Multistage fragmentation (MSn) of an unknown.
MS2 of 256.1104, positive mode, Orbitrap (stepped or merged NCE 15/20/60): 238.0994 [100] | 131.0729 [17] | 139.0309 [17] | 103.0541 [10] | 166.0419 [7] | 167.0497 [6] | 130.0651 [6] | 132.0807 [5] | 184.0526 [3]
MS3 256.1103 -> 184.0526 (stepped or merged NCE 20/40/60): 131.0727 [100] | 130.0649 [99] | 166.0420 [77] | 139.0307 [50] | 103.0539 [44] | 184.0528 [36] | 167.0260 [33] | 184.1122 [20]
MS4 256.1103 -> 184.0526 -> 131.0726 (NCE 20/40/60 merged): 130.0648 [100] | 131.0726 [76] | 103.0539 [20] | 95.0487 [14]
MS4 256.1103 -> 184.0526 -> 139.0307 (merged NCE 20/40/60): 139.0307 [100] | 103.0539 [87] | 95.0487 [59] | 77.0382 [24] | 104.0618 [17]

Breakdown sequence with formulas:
C13H19ClNO2+ -(C4H8O)-> C9H11ClNO+ -(ClH2O)-> C9H9N+
C13H19ClNO2+ -(C4H8O)-> C9H11ClNO+ -(CH3NO)-> C8H8Cl+
- Adduct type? [M+H]+
- Which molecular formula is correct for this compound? C13H18ClNO2
- Which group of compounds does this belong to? Organoheterocyclic compounds / Oxazinanes
- Top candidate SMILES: CC1NC(C)(C)COC1(O)c1cccc(Cl)c1
- What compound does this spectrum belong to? Radafaxine
